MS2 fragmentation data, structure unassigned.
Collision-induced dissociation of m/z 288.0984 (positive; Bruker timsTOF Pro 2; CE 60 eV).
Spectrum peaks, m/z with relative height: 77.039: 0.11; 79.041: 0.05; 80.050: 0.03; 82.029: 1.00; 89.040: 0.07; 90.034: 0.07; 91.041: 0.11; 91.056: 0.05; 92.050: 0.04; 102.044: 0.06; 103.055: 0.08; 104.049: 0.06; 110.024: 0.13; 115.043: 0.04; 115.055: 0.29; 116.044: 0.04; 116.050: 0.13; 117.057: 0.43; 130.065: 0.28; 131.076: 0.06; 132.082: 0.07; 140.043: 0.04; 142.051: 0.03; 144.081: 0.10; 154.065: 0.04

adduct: [M+H]+
formula: C14H13N3O4
smiles: Cc1cc(C(=O)N2CCCc3c2cccc3[N+](=O)[O-])on1
